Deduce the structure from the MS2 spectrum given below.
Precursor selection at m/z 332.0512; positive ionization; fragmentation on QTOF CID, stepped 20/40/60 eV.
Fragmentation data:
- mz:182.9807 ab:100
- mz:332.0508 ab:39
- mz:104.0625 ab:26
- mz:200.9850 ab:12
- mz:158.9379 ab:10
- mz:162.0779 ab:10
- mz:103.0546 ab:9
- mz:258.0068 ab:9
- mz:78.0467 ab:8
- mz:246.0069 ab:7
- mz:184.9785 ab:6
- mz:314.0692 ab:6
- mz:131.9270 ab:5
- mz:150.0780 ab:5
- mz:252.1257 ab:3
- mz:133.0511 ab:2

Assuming [M+H]+, what neutral mass results? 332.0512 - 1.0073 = 331.0439 Da.
The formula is C14H14BrN5 (+2.0 ppm, RDBE 10).
Sub-formulas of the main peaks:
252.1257 C14H14N5+, loss of hydrogen bromide (BrH)
182.9807 C8H8Br+, loss of C6H7N5
162.0779 C7H8N5+, loss of C7H7Br
150.0780 C6H8N5+, loss of C8H7Br
104.0625 C8H8+, loss of C6H7BrN5
103.0546 C8H7+, loss of C6H8BrN5
Which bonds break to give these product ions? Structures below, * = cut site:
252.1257 *c1ccc(CNc2ncnc3c2ncn3C)c(C)c1
182.9807 *Cc1ccc(Br)cc1C
162.0779 *CNc1ncnc2c1ncn2C
150.0780 *Nc1ncnc2c1ncn2C
Output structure Cc1cc(Br)ccc1CNc1ncnc2c1ncn2C, formula C14H14BrN5.
